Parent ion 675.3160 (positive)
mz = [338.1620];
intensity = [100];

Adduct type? [2M+H]+
Neutral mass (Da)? 337.1539
Give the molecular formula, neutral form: C18H19N5O2
Which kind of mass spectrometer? Bruker timsTOF Pro 2
CE: 20 eV
Collision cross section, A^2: 245.5
